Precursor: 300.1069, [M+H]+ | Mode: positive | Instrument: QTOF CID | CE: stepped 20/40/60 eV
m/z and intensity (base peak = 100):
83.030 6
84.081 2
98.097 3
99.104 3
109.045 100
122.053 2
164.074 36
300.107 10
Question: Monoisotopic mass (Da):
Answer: 299.0991
Question: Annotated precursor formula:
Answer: C14H19FNO3S+
Question: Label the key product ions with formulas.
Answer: 164.074 C6H14NO2S+, 109.045 C7H6F+, 99.104 C6H13N+
Question: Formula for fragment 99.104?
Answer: C6H13N+
Question: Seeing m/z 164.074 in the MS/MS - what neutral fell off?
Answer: C8H5FO
Question: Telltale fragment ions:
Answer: 109.045 = fluorobenzyl
Question: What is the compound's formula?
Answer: C14H18FNO3S
Question: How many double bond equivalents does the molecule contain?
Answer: 6
Question: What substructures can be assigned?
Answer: amide, benzene ring, aryl fluoride
Question: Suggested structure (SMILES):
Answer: C1CN(C(=O)Cc2ccccc2F)CC(C)(C)S1(=O)=O
